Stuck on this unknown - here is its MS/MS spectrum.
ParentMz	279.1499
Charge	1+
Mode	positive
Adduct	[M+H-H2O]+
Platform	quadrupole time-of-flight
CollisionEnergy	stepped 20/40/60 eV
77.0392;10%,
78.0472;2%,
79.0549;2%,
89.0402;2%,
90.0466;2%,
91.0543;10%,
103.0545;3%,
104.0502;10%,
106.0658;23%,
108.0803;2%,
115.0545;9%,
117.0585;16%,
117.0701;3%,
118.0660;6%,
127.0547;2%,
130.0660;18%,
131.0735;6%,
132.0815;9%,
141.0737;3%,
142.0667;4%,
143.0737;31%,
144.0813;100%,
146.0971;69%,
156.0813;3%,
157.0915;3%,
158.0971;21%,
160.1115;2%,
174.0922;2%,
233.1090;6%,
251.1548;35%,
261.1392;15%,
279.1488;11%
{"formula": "C18H20N2O2", "groups": "lactam, alcohol, aniline nitrogen, benzene ring", "smiles": "OCc1cccc(NC2CCCN(c3ccccc3)C2=O)c1"}
